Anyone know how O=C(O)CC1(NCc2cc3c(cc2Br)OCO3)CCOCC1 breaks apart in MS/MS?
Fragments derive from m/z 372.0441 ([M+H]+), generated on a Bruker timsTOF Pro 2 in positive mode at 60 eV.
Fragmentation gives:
# large (over 30%)
212.9550 [C8H6BrO2+]
# medium (5 to 30%)
78.0472 [C6H6+] 134.0371 [C8H6O2+] 154.9494 [C6H4Br+] 156.9654 [C6H6Br+] 182.9448 [C7H4BrO+]
# small (up to 5%)
76.0316 [C6H4+] 77.0391 [C6H5+] 106.0420 [C7H6O+]
CCS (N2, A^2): 172.1
